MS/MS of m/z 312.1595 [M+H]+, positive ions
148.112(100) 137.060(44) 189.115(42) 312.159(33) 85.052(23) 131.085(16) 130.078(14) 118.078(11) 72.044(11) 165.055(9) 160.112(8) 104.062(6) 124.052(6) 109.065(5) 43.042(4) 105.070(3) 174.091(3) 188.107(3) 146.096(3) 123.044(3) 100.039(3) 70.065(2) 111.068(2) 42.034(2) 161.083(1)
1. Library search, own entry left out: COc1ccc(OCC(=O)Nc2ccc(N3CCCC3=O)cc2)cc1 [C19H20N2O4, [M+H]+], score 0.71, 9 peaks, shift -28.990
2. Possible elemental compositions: C19H21NO3 (+0.3 ppm), C17H23F2NS (+1.0 ppm), C14H21F4NO2 (+4.4 ppm); 15 CHNOPSFCl formulas within 5 ppm
3. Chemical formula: C19H21NO3
4. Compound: 2-(4-methoxyphenoxy)-1-(3-phenylpyrrolidin-1-yl)ethanone
5. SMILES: COc1ccc(OCC(=O)N2CCC(c3ccccc3)C2)cc1
6. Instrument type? Orbitrap ID-X
7. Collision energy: NCE 30%
